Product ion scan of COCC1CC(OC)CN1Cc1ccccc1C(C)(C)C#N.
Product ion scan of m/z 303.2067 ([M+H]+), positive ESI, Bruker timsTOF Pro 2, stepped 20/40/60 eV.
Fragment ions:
m/z 303.2073 Th / 1000 [C18H27N2O2+] | 271.1811 Th / 106 [C17H23N2O+] | 199.1230 Th / 25 [C13H15N2+] | 160.1109 Th / 36 [C11H14N+] | 158.0967 Th / 523 [C11H12N+] | 157.0885 Th / 36 [C11H11N+] | 144.1018 Th / 30 [C7H14NO2+] | 143.0732 Th / 337 [C10H9N+] | 142.0655 Th / 61 [C10H8N+] | 141.0698 Th / 36 [C11H9+] | 131.0856 Th / 200 [C10H11+] | 130.0670 Th / 30 [C9H8N+] | 129.0698 Th / 47 [C10H9+] | 118.0652 Th / 56 [C8H8N+] | 117.0694 Th / 41 [C9H9+] | 117.0573 Th / 87 [C8H7N+] | 116.0581 Th / 146 | 115.0542 Th / 151 [C9H7+] | 91.0543 Th / 233 [C7H7+] | 80.0495 Th / 40 [C5H6N+].
